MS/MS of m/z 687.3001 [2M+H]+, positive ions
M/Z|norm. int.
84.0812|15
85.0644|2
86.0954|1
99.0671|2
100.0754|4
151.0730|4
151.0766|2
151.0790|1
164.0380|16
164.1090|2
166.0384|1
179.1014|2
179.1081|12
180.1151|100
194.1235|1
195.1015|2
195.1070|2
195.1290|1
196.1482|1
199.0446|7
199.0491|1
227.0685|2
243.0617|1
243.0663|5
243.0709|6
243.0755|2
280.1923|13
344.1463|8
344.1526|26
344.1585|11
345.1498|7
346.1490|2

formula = C16H25NO5S
precursor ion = C32H51N2O10S2+
fragments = 344.1526 C16H26NO5S+, 180.1151 C11H16O2+, 179.1081 C11H15O2+, 164.0380 C5H10NO3S+, 84.0812 C5H10N+
smiles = CCOc1cc(S(=O)(=O)NCC2CCCO2)c(OCC)cc1C
name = 2,5-diethoxy-4-methyl-N-[(oxolan-2-yl)methyl]benzene-1-sulfonamide
instrument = Bruker timsTOF Pro 2
collision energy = 40 eV
